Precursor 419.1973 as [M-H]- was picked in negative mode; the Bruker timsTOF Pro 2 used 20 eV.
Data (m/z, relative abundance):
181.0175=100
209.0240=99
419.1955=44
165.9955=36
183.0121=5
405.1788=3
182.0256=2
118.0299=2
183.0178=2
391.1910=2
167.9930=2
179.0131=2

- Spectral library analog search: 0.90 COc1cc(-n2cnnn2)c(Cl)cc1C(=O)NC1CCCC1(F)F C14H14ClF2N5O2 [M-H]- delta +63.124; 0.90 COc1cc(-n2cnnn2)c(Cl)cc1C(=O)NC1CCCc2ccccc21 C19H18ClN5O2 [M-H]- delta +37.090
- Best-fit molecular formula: C20H29ClN6O2
- What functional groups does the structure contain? amide, methoxy, tertiary amine, benzene ring, piperidine, aryl chloride
- Please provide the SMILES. COc1cc(-n2cnnn2)c(Cl)cc1C(=O)NCC(C(C)C)N1CCC(C)CC1
